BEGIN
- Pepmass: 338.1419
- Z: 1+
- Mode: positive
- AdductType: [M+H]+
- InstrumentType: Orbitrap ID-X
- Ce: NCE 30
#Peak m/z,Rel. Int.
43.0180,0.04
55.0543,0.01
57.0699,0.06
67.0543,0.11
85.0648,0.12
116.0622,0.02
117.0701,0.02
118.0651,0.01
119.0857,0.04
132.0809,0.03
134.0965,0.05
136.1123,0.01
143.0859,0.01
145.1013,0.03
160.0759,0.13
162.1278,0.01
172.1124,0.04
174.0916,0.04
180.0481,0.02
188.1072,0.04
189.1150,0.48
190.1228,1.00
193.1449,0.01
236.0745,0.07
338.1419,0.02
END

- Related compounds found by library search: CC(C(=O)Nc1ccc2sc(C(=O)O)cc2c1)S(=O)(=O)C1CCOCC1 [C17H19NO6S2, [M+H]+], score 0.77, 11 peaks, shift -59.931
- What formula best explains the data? C17H23NO4S
- State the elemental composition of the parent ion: C17H24NO4S+
- Which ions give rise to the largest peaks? 190.1228 C12H16NO+; 189.1150 C12H15NO+; 160.0759 C10H10NO+; 85.0648 C5H9O+; 67.0543 C5H7+
- Structure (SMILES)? CC(C(=O)N1CCc2ccccc2C1)S(=O)(=O)C1CCOCC1
